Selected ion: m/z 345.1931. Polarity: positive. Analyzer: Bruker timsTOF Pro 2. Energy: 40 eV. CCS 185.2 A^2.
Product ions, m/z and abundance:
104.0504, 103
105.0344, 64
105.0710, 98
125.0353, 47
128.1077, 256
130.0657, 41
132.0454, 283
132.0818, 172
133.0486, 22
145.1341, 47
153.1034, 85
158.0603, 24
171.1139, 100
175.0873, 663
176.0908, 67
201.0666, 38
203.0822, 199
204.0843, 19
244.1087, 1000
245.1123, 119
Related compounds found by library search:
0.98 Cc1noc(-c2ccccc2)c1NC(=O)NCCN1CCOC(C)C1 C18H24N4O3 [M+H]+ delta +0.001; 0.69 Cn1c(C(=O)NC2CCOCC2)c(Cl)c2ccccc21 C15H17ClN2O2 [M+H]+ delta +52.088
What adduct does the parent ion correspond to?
[M+H]+
Possible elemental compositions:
C11H24N10OS (+0.9 ppm), C18H24N4O3 (+2.9 ppm), C18H24F4N2 (-5.0 ppm), C11H21FN10O2 (+7.3 ppm); 42 CHNOPSFCl formulas within 10 ppm
Which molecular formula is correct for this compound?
C18H24N4O3
Which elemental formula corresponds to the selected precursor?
C18H25N4O3+
SMILES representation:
Cc1noc(-c2ccccc2)c1NC(=O)NCCN1CCC(O)CC1
